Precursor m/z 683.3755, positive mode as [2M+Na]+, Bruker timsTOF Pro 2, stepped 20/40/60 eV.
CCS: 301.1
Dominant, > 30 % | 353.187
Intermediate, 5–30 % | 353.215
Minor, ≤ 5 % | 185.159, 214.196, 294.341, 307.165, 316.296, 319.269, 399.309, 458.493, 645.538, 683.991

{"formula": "C19H26N2O3", "groups": "amide; benzene ring", "smiles": "C1(C)CCC(N(C(=O)c2ccc(OCC(N)=O)cc2)C2CC2)CC1", "name": "4-(carbamoylmethoxy)-N-cyclopropyl-N-(4-methylcyclohexyl)benzamide"}
